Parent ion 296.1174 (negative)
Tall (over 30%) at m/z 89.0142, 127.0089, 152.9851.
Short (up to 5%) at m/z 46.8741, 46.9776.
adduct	[M-H]-
formula	C14H20ClN3O2
smiles	COCC1(C)CCN(C(=O)Nc2cncc(Cl)c2)CC1
instrument	Bruker timsTOF Pro 2
collision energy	60 eV
ccs	175.6
